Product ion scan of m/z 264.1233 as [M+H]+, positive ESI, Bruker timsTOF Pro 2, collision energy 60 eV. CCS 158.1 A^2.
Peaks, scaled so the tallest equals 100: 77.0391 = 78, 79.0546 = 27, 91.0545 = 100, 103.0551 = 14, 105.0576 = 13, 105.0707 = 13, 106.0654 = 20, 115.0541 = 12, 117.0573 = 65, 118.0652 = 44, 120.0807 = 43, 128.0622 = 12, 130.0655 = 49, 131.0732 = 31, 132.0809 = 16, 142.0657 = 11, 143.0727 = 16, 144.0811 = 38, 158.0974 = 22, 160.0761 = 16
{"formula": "C14H17NO4", "rdbe": "7", "smiles": "O1CCC(C(=O)N(C)c2cccc(C(=O)O)c2C)C1"}
